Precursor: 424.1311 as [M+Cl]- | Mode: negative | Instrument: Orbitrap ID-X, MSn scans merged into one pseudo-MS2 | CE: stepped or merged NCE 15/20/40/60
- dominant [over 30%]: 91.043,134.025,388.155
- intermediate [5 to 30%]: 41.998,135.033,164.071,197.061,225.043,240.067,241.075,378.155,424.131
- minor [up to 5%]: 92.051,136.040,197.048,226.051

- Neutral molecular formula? C24H23NO4
- Major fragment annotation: 388.155 C24H22NO4-, 134.025 C7H4NO2-, 91.043 C6H5N-
- What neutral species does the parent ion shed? ClH (hydrogen chloride) to 388.155
- Annotation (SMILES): CCC(Oc1cccc(NC(=O)c2cccc(OC)c2)c1)C(=O)c1ccccc1
- What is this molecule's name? N-[3-(1-benzoylpropoxy)phenyl]-3-methoxybenzamide
